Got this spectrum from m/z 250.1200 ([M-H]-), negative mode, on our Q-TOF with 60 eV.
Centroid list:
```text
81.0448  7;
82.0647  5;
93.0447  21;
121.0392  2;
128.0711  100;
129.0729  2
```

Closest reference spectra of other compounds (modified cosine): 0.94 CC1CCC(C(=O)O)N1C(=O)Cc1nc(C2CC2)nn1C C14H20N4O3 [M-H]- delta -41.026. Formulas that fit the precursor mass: C12H17N3O3 (+1.1 ppm), C10H19F2N3S (+2.0 ppm), C7H18ClN7O (+4.5 ppm), C12H20ClF2N (+8.1 ppm); 9 CHNOPSFCl formulas within 10 ppm. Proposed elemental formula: C12H17N3O3. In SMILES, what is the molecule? Cc1ccnn1CC(=O)N1CCCC1(C)C(=O)O.
